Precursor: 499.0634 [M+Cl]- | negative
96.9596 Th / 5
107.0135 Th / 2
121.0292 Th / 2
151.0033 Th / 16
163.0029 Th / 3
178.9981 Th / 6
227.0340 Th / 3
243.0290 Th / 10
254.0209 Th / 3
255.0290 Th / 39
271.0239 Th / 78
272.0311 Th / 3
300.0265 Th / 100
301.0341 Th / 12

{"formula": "C21H20O12", "fragments": "300.0265 C15H8O7-, 271.0239 C14H7O6-, 255.0290 C14H7O5-, 151.0033 C7H3O4-", "diagnostic_ions": "151.0033 = flavonoid A-ring RDA ion (1,3A-)", "np_class": "Shikimates and Phenylpropanoids; Flavonoids; Flavonols", "groups": "phenol; alcohol; glycoside; benzene ring", "smiles": "O1C(CO)C(O)C(O)C(O)C1Oc1c(-c2ccc(O)c(O)c2)oc2cc(O)cc(O)c2c1=O", "reported_from": "Hypericum perforatum, Malus pumila and others", "instrument": "Orbitrap ID-X", "collision_energy": "NCE 60"}
